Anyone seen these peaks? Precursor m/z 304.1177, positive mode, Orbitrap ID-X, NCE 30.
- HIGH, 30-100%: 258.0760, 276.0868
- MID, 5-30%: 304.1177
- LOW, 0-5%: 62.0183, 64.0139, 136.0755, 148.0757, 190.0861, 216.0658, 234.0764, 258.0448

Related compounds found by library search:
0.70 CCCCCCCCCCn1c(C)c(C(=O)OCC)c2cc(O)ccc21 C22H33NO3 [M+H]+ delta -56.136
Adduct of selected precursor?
[M+H]+
Deduce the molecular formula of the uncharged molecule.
C16H17NO5
Losses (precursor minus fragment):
C2H4 (ethylene) to 276.0868, C2H6O (ethanol) to 258.0760
Top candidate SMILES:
CCOC(=O)c1c(O)cc(=O)n(-c2ccc(OC)cc2)c1C
